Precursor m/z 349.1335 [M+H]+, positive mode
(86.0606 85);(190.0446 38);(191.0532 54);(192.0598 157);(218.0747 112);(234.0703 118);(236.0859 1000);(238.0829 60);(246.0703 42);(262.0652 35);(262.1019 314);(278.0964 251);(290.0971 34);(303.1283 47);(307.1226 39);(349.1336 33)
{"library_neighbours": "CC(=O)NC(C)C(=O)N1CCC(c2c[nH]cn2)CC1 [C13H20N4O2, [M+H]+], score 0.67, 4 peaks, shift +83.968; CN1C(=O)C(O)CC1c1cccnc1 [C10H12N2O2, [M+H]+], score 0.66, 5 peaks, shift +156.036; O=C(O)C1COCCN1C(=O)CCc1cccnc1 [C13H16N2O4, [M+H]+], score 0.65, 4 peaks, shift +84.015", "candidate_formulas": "C16H26ClO4P (+1.4 ppm), C10H19F3N4O6 (+1.6 ppm), C16H20N4O3S (+1.8 ppm), C9H25N4O6PS (+8.6 ppm); 88 CHNOPSFCl formulas within 10 ppm", "formula": "C16H20N4O3S", "fragments": "278.0964 C13H16N3O2S+; 262.1019 C13H16N3OS+; 236.0859 C11H14N3OS+; 234.0703 C11H12N3OS+; 192.0598 C9H10N3S+", "groups": "amide, benzene ring, morpholine, thiazole", "smiles": "CC(=O)NC(C)C(=O)Nc1ccc2nc(N3CCOCC3)sc2c1", "instrument": "Bruker timsTOF Pro 2", "collision_energy": "40 eV", "ccs": "189.2"}
